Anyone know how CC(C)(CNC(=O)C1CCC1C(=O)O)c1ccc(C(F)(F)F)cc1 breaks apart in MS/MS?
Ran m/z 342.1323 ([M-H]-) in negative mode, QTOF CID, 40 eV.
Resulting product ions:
mz | 124.040 | 137.048 | 138.055 | 147.061 | 167.068 | 187.074 | 296.090 | 324.123 | 342.132
norm. int. | 4 | 10 | 2 | 3 | 100 | 29 | 3 | 25 | 2
annotation | C6H6NO2- | C7H7NO2- | C7H8NO2- | C10H8F- | C10H9F2- | C10H10F3- | C15H13F3NO2- | C17H17F3NO2- | C17H19F3NO3-
